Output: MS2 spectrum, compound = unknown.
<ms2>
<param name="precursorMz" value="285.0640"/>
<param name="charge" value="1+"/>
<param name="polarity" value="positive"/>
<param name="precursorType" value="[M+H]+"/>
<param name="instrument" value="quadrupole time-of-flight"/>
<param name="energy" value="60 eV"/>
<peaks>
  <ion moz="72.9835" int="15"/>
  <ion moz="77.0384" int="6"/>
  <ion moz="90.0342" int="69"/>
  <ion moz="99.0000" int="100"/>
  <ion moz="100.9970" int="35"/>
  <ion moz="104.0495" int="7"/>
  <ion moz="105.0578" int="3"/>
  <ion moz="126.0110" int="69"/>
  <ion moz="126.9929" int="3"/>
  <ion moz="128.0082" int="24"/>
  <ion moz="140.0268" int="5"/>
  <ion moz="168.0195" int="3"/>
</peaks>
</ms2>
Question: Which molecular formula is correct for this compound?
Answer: C12H13ClN2O4
Question: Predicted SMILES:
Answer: CC(=O)Nc1ccc(Cl)c(C(=O)NC(C)C(=O)O)c1
Question: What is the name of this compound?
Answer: (2S)-2-[(2-chloro-5-acetamidophenyl)formamido]propanoic acid
